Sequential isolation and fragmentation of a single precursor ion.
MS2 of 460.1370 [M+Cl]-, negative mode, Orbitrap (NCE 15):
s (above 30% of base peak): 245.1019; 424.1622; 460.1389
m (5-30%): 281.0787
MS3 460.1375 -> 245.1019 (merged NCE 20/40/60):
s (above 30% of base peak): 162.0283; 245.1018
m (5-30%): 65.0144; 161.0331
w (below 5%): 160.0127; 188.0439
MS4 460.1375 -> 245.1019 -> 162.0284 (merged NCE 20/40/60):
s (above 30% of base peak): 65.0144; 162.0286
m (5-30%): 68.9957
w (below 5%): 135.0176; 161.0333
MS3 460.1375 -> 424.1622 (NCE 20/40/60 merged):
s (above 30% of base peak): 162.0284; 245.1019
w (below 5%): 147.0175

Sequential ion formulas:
C19H22ClF3N5O3- -(C9H10ClNO3)-> C10H12F3N4- -(C5H9N)-> C5H3F3N3-
C19H22ClF3N5O3- -(ClH)-> C19H21F3N5O3-
- Provide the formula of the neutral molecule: C19H22F3N5O3
- Write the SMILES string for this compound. COc1ccc(NC(=O)N2CCC(Nc3cc(C(F)(F)F)ncn3)CC2)cc1OC
